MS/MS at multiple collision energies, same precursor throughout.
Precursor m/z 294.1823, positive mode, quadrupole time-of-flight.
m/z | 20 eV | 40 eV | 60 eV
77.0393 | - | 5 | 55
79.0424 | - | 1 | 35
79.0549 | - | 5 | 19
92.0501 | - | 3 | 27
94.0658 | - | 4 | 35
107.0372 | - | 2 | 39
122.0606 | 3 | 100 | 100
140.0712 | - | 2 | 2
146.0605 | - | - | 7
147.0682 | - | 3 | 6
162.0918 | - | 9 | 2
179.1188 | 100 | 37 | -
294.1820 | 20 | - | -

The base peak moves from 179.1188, C10H15N2O+, at the lowest energy to 122.0606, C7H8NO+, at the highest.
1. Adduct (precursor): [M+H]+
2. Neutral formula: C15H23N3O3
3. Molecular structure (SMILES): COc1cccc(CNC(CC)C(=O)N2CCOCC2)n1
